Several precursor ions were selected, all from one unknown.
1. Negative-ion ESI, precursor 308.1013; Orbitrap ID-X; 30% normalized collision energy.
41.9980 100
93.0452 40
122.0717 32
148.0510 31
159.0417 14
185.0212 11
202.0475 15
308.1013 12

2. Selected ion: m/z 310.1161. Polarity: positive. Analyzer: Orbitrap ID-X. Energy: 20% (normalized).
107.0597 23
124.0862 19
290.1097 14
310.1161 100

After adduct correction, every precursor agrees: 309.1086 from 308.1013 as [M-H]-, 309.1088 from 310.1161 as [M+H]+.
FORMULA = C15H14F3N3O
FRAGMENTS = from the [M-H]- precursor, 159.0417 C8H6F3-; 148.0510 C7H6N3O-; 122.0717 C6H8N3-; 93.0452 C5H5N2-; 41.9980 CNO-
SMILES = O=C(Cc1cccc(C(F)(F)F)c1)N1CCc2nc[nH]c2C1
NAME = 1-{1H,4H,5H,6H,7H-IMIDAZO[4,5-C]PYRIDIN-5-YL}-2-[3-(TRIFLUOROMETHYL)PHENYL]ETHAN-1-ONE
